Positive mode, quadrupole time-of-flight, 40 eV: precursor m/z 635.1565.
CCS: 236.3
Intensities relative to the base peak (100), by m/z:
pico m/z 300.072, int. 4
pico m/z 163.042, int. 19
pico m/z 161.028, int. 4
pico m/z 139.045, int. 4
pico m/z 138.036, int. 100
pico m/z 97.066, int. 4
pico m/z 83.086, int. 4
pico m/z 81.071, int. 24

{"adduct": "[2M+H]+", "formula": "C13H16FNO5S", "smiles": "O=C(O)c1ccc(F)c(NS(=O)(=O)CC2CCCCO2)c1"}
